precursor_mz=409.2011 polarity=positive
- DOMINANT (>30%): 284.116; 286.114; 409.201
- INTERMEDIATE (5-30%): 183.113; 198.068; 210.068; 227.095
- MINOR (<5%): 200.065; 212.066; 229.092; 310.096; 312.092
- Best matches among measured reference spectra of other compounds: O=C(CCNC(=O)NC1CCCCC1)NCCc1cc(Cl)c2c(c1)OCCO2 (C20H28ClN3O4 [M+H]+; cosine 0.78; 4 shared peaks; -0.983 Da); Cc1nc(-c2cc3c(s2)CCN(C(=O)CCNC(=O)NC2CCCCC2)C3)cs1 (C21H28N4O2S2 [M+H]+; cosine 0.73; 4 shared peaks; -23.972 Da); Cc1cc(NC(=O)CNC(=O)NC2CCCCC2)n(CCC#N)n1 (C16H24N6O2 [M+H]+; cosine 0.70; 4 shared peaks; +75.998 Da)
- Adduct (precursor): [M+H]+
- So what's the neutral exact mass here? 408.1928
- Elemental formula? C20H29ClN4O3
- Major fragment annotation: 284.116 C13H19ClN3O2+; 227.095 C11H16ClN2O+; 210.068 C11H13ClNO+; 198.068 C10H13ClNO+; 183.113 C9H15N2O2+
- SMILES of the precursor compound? c1(Cl)ccc(N2CCOCC2)c(CNC(=O)CNC(=O)NCC2CCCC2)c1
- So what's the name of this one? N-{[5-chloro-2-(morpholin-4-yl)phenyl]methyl}-2-{[(cyclopentylmethyl)carbamoyl]amino}acetamide
- Instrument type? Bruker timsTOF Pro 2
- CE: 20 eV
- CCS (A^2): 196.1
